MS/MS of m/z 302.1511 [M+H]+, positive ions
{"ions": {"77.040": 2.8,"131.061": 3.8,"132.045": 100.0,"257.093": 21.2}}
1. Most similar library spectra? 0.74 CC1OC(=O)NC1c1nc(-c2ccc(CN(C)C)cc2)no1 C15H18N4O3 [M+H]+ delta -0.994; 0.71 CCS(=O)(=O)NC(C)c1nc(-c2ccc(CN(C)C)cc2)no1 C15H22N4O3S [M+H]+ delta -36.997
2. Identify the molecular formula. C16H19N3O3
3. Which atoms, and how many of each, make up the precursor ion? C16H20N3O3+
4. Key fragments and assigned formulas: 257.093 C14H13N2O3+, 131.061 C8H7N2+
5. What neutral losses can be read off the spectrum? C2H7N (dimethylamine or ethylamine) to 257.093
6. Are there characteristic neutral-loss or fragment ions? 77.040 = phenyl
7. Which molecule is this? methyl 2-(3-{4-[(dimethylamino)methyl]phenyl}-1,2,4-oxadiazol-5-yl)cyclopropane-1-carboxylate
8. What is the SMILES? COC(=O)C1CC1c1nc(-c2ccc(CN(C)C)cc2)no1
9. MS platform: Bruker timsTOF Pro 2
10. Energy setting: 40 eV
